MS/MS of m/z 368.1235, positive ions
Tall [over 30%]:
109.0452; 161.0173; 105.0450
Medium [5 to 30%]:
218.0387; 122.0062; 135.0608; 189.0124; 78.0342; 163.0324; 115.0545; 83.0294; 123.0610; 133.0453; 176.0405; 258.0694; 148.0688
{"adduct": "[M+H]+", "formula": "C20H18FN3OS", "diagnostic_ions": "109.0452 = fluorobenzyl", "groups": "amide; benzene ring; pyridine; pyrrolidine; thiazole; aryl fluoride", "smiles": "O=C(c1cnc(-c2ccccn2)s1)N1CCC(Cc2ccc(F)cc2)C1", "name": "2-(5-{3-[(4-fluorophenyl)methyl]pyrrolidine-1-carbonyl}-1,3-thiazol-2-yl)pyridine", "instrument": "Bruker timsTOF Pro 2", "collision_energy": "60 eV", "ccs": "186.3"}
